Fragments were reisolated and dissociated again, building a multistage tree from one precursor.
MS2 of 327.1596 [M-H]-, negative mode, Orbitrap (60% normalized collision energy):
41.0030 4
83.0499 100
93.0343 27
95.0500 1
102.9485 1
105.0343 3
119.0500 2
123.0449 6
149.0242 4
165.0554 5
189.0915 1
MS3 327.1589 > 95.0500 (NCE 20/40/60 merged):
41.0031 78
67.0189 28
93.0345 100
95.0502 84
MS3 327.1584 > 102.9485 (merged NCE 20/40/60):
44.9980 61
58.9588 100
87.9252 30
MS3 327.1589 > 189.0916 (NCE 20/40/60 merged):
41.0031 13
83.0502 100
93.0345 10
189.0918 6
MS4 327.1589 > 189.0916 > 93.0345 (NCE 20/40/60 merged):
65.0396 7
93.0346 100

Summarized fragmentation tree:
C20H23O4- -(C14H16O3)-> C6H7O-
C20H23O4- -(C8H10O2)-> C12H13O2- -(C6H8O)-> C6H5O-
1. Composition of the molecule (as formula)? C20H24O4
2. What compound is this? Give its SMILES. COC(CCc1ccc(O)cc1)CC(=O)CCc1ccc(O)cc1
